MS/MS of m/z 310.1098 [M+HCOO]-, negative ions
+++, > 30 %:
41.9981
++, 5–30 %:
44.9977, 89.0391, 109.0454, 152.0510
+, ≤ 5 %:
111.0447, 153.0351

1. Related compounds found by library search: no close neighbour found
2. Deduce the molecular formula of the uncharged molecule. C14H16FNO3
3. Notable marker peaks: 41.9981 = cyanate
4. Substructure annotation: carboxylic acid, amide, benzene ring, aryl fluoride
5. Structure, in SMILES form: Cc1ccc(F)cc1C(=O)NC1CCC(C(=O)O)C1
6. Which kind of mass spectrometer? Orbitrap ID-X
7. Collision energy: NCE 60
